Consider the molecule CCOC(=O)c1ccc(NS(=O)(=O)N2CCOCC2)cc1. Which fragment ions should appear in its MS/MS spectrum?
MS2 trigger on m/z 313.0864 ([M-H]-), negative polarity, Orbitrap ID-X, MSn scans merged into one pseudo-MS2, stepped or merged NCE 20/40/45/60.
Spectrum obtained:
abundant (over 30%): 90.0349, 134.0248, 163.0635, 313.0864
less abundant (5 to 30%): 50.0035, 63.0239, 89.0271, 91.0427, 119.0377, 135.0325, 162.0560, 164.0715, 285.0549
low abundance (up to 5%): 40.0191, 43.0188, 49.0082
